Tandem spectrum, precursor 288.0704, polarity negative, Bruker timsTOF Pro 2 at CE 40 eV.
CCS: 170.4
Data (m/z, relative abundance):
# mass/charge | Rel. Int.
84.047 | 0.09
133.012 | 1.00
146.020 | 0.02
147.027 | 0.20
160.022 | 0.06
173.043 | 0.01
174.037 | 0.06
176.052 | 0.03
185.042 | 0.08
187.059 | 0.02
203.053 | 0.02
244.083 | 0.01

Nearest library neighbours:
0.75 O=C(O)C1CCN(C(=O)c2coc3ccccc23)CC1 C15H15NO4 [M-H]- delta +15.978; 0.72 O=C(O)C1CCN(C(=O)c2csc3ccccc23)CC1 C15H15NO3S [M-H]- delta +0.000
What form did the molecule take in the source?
[M-H]-
Formulas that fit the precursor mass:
C8H21ClN3O2PS (-1.3 ppm), C15H15NO3S (+1.4 ppm), C10H22Cl2NO2P (+4.0 ppm), C8H15F3N3O3P (-9.1 ppm), C8H20NO6PS (+9.6 ppm); 38 CHNOPSFCl formulas within 10 ppm
Elemental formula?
C15H15NO3S
Unsaturation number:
9
SMILES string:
CN(Cc1csc2ccccc12)C(=O)C1(C(=O)O)CC1
